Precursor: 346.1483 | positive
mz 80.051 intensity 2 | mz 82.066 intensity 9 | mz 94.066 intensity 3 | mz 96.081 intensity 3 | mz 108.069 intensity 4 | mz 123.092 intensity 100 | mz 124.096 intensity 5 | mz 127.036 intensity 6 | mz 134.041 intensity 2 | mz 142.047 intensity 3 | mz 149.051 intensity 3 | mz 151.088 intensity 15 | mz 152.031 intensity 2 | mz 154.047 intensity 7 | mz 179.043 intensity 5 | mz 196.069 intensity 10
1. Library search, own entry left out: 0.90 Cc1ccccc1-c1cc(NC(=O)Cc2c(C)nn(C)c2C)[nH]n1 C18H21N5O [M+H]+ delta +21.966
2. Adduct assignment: [M+H]+
3. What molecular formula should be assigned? C17H17F2N5O
4. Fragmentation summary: 196.069 C9H8F2N3+, 179.043 C9H5F2N2+, 151.088 C8H11N2O+
5. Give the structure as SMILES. Cc1nn(C)c(C)c1CC(=O)Nc1cc(-c2c(F)cccc2F)[nH]n1
6. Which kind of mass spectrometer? Bruker timsTOF Pro 2
7. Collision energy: 60 eV
8. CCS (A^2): 186.5
